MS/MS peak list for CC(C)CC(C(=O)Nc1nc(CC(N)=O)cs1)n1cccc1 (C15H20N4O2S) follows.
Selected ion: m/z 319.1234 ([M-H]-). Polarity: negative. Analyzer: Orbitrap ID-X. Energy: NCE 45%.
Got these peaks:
41.0140: 3, 41.9980: 3,
57.9751: 2, 113.0172: 100,
204.1132: 30, 276.1166: 13
